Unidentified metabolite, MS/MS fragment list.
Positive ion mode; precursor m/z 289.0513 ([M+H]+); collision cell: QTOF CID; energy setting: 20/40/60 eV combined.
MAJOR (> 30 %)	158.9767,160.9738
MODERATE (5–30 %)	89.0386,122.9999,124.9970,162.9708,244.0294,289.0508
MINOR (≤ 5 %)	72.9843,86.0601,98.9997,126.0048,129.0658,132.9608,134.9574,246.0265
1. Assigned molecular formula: C12H14Cl2N2O2
2. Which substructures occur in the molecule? amide; tertiary amine; benzene ring; morpholine; aryl chloride
3. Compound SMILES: NC(=O)C1CN(Cc2c(Cl)cccc2Cl)CCO1
